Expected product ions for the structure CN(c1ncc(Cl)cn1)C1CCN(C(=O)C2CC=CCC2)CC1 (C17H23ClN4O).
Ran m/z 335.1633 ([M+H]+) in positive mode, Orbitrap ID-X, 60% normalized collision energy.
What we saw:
m/z | Abund
84.080 | 1.00
81.070 | 0.99
56.049 | 0.32
55.054 | 0.21
79.054 | 0.15
67.054 | 0.08
144.032 | 0.06
136.087 | 0.05
42.034 | 0.04
119.085 | 0.03
182.048 | 0.03
150.091 | 0.03
53.038 | 0.03
91.054 | 0.02
110.060 | 0.02
